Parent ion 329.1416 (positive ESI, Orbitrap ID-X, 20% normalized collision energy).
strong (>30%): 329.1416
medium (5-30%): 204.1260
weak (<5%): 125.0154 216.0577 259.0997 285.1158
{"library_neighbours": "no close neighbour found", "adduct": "[M+H]+", "formula": "C19H21ClN2O", "fragments": "204.1260 C12H16N2O+", "groups": "ketone, aniline nitrogen, benzene ring, piperidine, aryl chloride", "smiles": "CC1CCN(c2cc(N)cc(C(=O)c3ccc(Cl)cc3)c2)CC1"}
